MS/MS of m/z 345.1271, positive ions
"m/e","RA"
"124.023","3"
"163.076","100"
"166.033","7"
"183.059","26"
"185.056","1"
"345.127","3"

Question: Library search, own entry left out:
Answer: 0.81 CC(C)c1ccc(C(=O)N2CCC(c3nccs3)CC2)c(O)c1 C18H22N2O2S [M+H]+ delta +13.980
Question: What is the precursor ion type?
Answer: [M+H]+
Question: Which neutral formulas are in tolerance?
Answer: C18H20N2O3S (+1.0 ppm), C12H26Cl2N4OS (-1.8 ppm), C18H23ClF2S (+6.2 ppm), C10H18F6N2O4 (+8.0 ppm); 80 CHNOPSFCl formulas within 10 ppm
Question: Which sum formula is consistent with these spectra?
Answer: C18H20N2O3S
Question: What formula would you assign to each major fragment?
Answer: 183.059 C8H11N2OS+, 166.033 C8H8NOS+, 163.076 C10H11O2+
Question: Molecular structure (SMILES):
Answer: CC(C)(NC(=O)CSCc1ccccn1)c1ccc2c(c1)OCO2
Question: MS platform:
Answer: Bruker timsTOF Pro 2
Question: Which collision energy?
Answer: 20 eV
Question: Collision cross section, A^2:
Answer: 174.5
